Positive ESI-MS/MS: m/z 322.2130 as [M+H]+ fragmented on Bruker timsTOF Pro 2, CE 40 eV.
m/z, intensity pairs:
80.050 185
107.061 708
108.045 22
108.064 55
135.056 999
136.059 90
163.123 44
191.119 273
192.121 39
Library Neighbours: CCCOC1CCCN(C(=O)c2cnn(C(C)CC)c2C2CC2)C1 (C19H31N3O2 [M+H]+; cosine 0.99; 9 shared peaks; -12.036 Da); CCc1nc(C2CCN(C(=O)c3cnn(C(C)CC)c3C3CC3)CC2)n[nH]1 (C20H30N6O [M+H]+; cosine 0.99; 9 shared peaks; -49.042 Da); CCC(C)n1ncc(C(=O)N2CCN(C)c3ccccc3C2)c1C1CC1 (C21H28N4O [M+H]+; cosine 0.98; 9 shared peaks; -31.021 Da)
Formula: C17H27N3O3
Rdbe: 6
Smiles: C(C)(CC)n1ncc(C(=O)NCC2(O)CCOCC2)c1C1CC1
